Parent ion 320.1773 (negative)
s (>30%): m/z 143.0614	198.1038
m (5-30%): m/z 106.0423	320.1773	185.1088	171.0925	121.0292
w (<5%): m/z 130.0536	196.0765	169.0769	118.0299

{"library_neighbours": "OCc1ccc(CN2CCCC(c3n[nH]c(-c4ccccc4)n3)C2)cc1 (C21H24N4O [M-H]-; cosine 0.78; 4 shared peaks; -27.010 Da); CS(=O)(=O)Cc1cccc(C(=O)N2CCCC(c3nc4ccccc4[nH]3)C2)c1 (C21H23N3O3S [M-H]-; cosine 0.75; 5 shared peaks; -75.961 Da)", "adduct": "[M-H]-", "formula": "C20H23N3O", "precursor_ion": "C20H22N3O-", "fragments": "198.1038 C12H12N3-, 185.1088 C12H13N2-, 171.0925 C11H11N2-, 143.0614 C9H7N2-, 106.0423 C7H6O-", "smiles": "COc1ccc(CN2CCCC(c3nc4ccccc4[nH]3)C2)cc1", "instrument": "Orbitrap ID-X", "collision_energy": "NCE 60"}
